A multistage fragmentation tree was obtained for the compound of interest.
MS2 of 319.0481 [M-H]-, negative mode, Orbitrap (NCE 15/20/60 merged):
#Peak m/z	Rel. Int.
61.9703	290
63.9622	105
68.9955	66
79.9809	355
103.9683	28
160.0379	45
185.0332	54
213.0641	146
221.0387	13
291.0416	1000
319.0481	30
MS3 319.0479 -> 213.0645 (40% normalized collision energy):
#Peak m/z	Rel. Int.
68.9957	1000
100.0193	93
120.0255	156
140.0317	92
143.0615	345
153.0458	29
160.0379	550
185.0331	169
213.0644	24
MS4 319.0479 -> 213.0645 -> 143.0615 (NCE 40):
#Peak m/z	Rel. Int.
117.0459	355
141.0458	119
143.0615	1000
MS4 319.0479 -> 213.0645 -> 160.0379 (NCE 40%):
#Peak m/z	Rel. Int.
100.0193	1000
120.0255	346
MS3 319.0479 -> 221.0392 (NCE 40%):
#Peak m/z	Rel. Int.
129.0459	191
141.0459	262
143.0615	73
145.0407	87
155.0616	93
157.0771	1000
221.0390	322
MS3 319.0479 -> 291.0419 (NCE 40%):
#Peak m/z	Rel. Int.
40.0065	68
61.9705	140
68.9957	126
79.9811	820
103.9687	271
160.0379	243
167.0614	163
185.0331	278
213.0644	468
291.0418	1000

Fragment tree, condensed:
C11H10F3N4O2S- -(CHF3N2)-> C10H9N2O2S-
C11H10F3N4O2S- -(N2)-> C11H10F3N2O2S-
Question: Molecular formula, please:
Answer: C11H11F3N4O2S
Question: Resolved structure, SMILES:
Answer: c1ccc(C(F)(F)F)c(-n2cc(CCS(N)(=O)=O)nn2)c1
